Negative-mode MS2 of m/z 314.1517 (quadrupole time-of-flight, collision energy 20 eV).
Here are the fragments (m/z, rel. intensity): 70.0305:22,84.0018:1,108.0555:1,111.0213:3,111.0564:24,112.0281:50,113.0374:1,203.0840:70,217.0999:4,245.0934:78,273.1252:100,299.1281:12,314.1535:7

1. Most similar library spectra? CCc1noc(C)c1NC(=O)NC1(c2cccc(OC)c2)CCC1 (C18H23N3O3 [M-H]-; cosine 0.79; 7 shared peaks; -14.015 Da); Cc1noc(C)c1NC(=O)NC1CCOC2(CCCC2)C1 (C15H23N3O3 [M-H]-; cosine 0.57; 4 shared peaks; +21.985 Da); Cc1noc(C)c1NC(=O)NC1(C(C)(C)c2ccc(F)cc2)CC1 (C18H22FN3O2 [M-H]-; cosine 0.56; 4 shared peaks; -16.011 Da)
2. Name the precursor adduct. [M-H]-
3. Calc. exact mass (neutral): 315.1583
4. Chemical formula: C17H21N3O3
5. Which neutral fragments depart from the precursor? C2H3N (acetonitrile) to 273.1252
6. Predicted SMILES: COc1cccc(C2(NC(=O)Nc3c(C)noc3C)CCC2)c1
7. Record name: 1-(3,5-dimethyl-1,2-oxazol-4-yl)-3-[1-(3-methoxyphenyl)cyclobutyl]urea
